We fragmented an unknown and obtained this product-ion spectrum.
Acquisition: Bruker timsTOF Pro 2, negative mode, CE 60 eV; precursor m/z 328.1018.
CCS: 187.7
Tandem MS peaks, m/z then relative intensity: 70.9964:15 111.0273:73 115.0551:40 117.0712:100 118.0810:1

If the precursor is [M-H]-, then M = 328.1018 + 1.0073 = 329.1091 Da.
For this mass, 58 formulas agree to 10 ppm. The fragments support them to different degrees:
C11H19N7OS2 -0.5 ppm, 100%
C18H19NO3S +1.6 ppm, 100%
C16H21F2NS2 +2.2 ppm, 100%
C13H14F3N5O2 -2.7 ppm, 100%
Fragment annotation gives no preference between C18H19NO3S and C11H19N7OS2; C18H19NO3S is the formula (+1.6 ppm, RDBE 10).
MS2 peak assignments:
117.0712 C9H9-, loss of C9H9NO3S
115.0551 C9H7-, loss of C9H11NO3S
111.0273 C6H7S-, loss of C12H11NO3
Assign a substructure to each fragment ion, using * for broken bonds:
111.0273 *c1cc(C)c(C)s1
Correct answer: Cc1cc(C(=O)N2CC(C(=O)O)C(c3ccccc3)C2)sc1C with formula C18H19NO3S
Remember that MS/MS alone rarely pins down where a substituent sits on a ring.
